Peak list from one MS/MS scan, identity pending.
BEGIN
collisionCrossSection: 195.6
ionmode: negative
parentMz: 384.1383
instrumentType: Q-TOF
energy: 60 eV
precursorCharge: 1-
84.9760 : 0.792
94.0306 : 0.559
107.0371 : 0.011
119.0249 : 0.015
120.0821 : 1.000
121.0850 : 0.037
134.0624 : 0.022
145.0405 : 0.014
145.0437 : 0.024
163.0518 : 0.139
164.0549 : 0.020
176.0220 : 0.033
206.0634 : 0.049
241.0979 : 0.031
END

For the [M-H]- case the neutral comes to 384.1383 + 1.0073 = 385.1456 Da.
Filtering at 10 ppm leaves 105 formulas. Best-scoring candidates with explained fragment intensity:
C15H24ClN7OS +1.1 ppm, 100%
C20H23N3O3S -1.1 ppm, 100%
C13H23N9OS2 -2.9 ppm, 100%
Product-ion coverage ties C20H23N3O3S with C13H23N9OS2; formula assigned as C20H23N3O3S (-1.1 ppm, RDBE 11).
Which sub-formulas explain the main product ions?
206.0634 C11H12NOS-, loss of C9H10N2O2
163.0518 C8H7N2O2-, loss of C12H15NOS
120.0821 C8H10N-, loss of C12H12N2O3S
94.0306 C5H4NO-, loss of C15H18N2O2S
84.9760 C3HOS-, loss of C17H21N3O2
Likely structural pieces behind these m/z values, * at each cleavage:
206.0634 *SCC(*)C(=O)Nc1ccc(C)c(C)c1
163.0518 *N(*)C(=O)c1cccnc1OCC
120.0821 *Nc1ccc(C)c(C)c1
94.0306 *Oc1ncccc1*
In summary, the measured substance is c1(C)ccc(NC(=O)C2CSCN2C(=O)c2cccnc2OCC)cc1C, of composition C20H23N3O3S.
